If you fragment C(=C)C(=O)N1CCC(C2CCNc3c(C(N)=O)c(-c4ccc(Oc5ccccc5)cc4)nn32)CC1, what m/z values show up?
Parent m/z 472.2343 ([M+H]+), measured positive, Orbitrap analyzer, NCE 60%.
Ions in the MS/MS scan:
55.018   18
79.054   20
112.112   17
122.096   36
124.112   26
166.123   14
290.093   100
308.103   20
